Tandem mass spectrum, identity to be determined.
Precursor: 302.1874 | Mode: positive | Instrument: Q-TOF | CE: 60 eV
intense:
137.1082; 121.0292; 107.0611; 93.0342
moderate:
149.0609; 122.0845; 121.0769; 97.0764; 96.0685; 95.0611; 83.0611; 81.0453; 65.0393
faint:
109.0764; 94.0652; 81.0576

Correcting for [M+H]+, the parent compound comes out at 302.1874 - 1.0073 = 301.1801 Da.
Mass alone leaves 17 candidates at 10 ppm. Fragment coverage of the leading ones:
C17H23N3O2 +3.6 ppm, 99%
C12H24ClN7 +6.5 ppm, 74%
C10H20FN9O +8.8 ppm, 75%
Second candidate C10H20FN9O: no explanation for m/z 121.0292. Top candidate C17H23N3O2: C7H5O2+.
Taking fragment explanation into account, C17H23N3O2 ranks highest (+3.6 ppm; RDBE 8).
Interpretation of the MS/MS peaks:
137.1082 C8H13N2+, loss of C9H11NO2
122.0845 C7H10N2+, loss of C10H14NO2
121.0769 C7H9N2+, loss of C10H15NO2
121.0292 C7H5O2+, loss of C10H19N3
95.0611 C5H7N2+, loss of C12H17NO2
93.0342 C6H5O+, loss of C11H19N3O
83.0611 C4H7N2+, loss of C13H17NO2
Spectrum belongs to 4-ethoxy-N-[2-methyl-1-(1-methyl-1H-imidazol-2-yl)propyl]benzamide (C17H23N3O2); structure given as CCOc1ccc(C(=O)NC(c2nccn2C)C(C)C)cc1.
